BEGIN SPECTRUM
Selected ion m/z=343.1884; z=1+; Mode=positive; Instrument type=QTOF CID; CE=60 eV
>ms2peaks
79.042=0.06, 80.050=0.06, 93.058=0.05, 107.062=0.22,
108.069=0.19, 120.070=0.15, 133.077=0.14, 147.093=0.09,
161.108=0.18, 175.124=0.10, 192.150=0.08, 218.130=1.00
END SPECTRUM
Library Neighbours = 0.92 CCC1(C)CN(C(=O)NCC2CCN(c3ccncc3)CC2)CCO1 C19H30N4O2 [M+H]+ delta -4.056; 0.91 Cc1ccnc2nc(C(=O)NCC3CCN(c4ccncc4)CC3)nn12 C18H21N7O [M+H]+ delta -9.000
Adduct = [M+H]+
Candidate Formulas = C17H22N6O2 (+2.0 ppm), C25H23F (+8.0 ppm), C11H27ClN6O4 (+8.5 ppm), C17H27FN2O2S (+9.9 ppm); 47 CHNOPSFCl formulas within 10 ppm
Formula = C17H22N6O2
Fragments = 218.130 C12H16N3O+; 175.124 C11H15N2+; 161.108 C10H13N2+; 147.093 C9H11N2+; 133.077 C8H9N2+; 120.070 C7H8N2+; 108.069 C6H8N2+; 107.062 C6H7N2+
Smiles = COc1cc(NC(=O)NCC2CCN(c3ccncc3)CC2)ncn1
